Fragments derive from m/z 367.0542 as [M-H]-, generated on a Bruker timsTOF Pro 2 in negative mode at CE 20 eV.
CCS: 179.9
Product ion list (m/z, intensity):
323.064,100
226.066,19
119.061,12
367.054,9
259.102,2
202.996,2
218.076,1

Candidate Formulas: C15H22Cl2O4S (-0.3 ppm), C14H16N4O4S2 (+0.5 ppm), C9H17ClN8O2S2 (+2.8 ppm); 174 CHNOPSFCl formulas within 10 ppm
Formula: C14H16N4O4S2
Precursor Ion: C14H15N4O4S2-
Neutral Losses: CO2 (carbon dioxide) to 323.064
Smiles: Cc1nc(S(=O)(=O)N2CCN(c3ncccc3C(=O)O)CC2)cs1
